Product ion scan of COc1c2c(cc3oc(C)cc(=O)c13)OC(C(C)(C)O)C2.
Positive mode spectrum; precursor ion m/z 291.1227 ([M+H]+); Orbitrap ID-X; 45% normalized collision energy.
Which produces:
ions <- data.frame(m_z = c(59.0488, 191.0699, 201.0543, 205.0492, 217.0493, 218.0572, 219.0649, 233.0807, 241.0857, 243.0651, 273.1121, 291.1227),
  y = c(8, 7, 6, 21, 15, 15, 100, 5, 8, 65, 11, 54))
